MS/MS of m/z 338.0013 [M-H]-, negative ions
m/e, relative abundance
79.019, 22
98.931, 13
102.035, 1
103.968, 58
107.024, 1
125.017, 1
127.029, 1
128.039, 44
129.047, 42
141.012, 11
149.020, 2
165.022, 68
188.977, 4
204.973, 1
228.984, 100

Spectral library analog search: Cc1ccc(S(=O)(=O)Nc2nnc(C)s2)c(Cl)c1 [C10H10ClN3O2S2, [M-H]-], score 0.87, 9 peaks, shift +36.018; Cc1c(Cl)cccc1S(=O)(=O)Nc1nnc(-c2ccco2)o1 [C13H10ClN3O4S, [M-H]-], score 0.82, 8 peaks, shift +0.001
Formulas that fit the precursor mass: C13H10ClN3O4S (+1.5 ppm), C18H7ClFNO3 (-3.8 ppm), C8H14Cl2F2N3O3P (-9.5 ppm); 109 CHNOPSFCl formulas within 10 ppm
What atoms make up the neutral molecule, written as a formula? C13H10ClN3O4S
Q: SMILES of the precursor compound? Cc1ccc(Cl)c(S(=O)(=O)Nc2nnc(-c3ccco3)o2)c1
Instrument: Bruker timsTOF Pro 2
Energy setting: 60 eV
Collision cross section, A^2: 173.7
